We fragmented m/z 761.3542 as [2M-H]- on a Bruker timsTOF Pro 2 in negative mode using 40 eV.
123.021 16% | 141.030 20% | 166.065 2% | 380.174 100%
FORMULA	C20H23N5O3
FRAGMENTS	380.174 C20H22N5O3-, 123.021 C5H3N2O2-
SMILES	Cc1n[nH]c(C(=O)N2CCOCC2c2c(C)nn(-c3ccccc3)c2C)c1O
